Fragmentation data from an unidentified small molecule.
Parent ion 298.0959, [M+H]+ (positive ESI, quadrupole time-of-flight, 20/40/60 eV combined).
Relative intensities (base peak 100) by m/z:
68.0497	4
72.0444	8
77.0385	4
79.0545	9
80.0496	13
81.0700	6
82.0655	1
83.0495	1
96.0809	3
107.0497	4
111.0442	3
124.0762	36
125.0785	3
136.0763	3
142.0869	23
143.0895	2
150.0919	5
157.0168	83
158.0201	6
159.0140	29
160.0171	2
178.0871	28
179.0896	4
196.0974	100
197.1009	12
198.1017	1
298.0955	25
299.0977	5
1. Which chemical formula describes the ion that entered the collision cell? C13H17ClN3O3+
2. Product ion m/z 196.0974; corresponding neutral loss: C3H3ClN2
3. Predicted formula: C13H16ClN3O3
4. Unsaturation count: 7
5. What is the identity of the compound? 7-[3-(4-chloro-1H-pyrazol-1-yl)propanoyl]-7-azabicyclo[2.2.1]heptane-2-carboxylic acid
6. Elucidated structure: Clc1cnn(CCC(=O)N2C3CCC2C(C(=O)O)C3)c1
